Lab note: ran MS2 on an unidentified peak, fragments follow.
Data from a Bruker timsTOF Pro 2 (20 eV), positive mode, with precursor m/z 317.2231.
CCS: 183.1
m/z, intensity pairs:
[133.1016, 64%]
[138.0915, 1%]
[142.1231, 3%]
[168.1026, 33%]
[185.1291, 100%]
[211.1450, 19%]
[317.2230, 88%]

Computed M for [M+H]+: 317.2231 - 1.0073 = 316.2158
12 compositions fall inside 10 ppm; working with C19H28N2O2 (+2.4 ppm; RDBE 7).
Going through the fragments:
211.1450 C11H19N2O2+, loss of C8H10
185.1291 C9H17N2O2+, loss of C10H12
168.1026 C9H14NO2+, loss of C10H15N
133.1016 C10H13+, loss of C9H16N2O2
Fragment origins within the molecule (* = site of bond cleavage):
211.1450 *C(C)NC(=O)N1CCC2(CCOCC2)C1
185.1291 *NC(=O)N1CCC2(CCOCC2)C1
168.1026 *C(=O)N1CCC2(CCOCC2)C1
133.1016 *C(C)c1cc(C)ccc1C
The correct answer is N-[1-(2,5-dimethylphenyl)ethyl]-8-oxa-2-azaspiro[4.5]decane-2-carboxamide, C19H28N2O2, SMILES Cc1ccc(C)c(C(C)NC(=O)N2CCC3(CCOCC3)C2)c1.
